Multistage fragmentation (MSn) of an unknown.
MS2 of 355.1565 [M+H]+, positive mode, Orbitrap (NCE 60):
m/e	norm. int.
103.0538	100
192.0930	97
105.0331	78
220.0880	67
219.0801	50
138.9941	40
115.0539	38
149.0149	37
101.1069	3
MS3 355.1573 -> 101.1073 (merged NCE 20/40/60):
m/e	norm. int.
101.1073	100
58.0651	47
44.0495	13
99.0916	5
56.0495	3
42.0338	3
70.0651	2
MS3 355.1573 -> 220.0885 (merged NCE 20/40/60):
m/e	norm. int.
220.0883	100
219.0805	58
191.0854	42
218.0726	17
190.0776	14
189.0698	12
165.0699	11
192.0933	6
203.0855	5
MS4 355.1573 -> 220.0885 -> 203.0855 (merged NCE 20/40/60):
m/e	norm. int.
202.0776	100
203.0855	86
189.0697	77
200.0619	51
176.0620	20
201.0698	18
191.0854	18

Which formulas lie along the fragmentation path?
C21H24ClN2O+ -(C16H11ClO)-> C5H13N2+
C21H24ClN2O+ -(C8H9NO)-> C13H15ClN+
- Formula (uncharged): C21H23ClN2O
- Structure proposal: CN1CCN(C2=C(c3ccccc3)CCOc3cc(Cl)ccc32)CC1
- What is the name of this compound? 1-(8-chloro-4-phenyl-2,3-dihydro-1-benzoxepin-5-yl)-4-methylpiperazine
